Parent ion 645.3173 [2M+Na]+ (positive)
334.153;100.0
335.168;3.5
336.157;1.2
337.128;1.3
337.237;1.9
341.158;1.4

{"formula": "C18H21N3O2", "instrument": "Bruker timsTOF Pro 2", "collision_energy": "40 eV", "ccs": "266.5"}
